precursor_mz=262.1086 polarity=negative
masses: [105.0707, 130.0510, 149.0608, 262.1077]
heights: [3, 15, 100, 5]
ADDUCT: [M-H]-
FORMULA: C14H17NO4
GROUPS: carboxylic acid, amide, benzene ring, morpholine
NAME: 4-(3-phenylpropanoyl)morpholine-3-carboxylic acid
SMILES: O=C(O)C1COCCN1C(=O)CCc1ccccc1
INSTRUMENT: Bruker timsTOF Pro 2
COLLISION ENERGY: 20/40/60 eV combined
CCS: 164.5
